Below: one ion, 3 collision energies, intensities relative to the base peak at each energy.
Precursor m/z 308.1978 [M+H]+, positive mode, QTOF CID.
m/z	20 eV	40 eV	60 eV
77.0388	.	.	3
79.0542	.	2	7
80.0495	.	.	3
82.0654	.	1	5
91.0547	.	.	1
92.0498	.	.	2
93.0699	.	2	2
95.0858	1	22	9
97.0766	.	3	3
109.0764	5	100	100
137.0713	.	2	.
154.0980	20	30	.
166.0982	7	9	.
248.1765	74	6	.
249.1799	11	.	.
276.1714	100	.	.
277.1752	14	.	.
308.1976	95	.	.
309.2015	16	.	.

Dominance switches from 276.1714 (C15H22N3O2+) to 109.0764 (C6H9N2+) across the collision energy range.
Question: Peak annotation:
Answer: 276.1714 C15H22N3O2+, 248.1765 C14H22N3O+, 154.0980 C7H12N3O+, 109.0764 C6H9N2+, 95.0858 C7H11+
Question: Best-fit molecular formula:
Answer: C16H25N3O3
Question: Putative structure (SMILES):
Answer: Cc1cc(C)nn1CC(=O)NCC1(C(=O)OC)CCCCC1
Question: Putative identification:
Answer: methyl 1-{[2-(3,5-dimethyl-1H-pyrazol-1-yl)acetamido]methyl}cyclohexane-1-carboxylate
